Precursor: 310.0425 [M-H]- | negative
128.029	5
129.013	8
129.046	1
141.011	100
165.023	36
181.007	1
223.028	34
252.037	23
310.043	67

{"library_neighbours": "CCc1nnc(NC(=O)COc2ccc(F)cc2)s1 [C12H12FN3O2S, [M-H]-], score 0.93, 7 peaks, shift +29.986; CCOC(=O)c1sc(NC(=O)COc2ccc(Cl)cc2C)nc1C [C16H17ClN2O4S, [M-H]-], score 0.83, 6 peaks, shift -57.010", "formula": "C13H14ClN3O2S", "precursor_ion": "C13H13ClN3O2S-", "fragments": "252.037 C11H11ClN3S-, 141.011 C7H6ClO-, 128.029 C4H6N3S-", "smiles": "CCc1nnc(NC(=O)COc2ccc(Cl)c(C)c2)s1", "instrument": "Bruker timsTOF Pro 2", "collision_energy": "20/40/60 eV combined", "ccs": "175.2"}
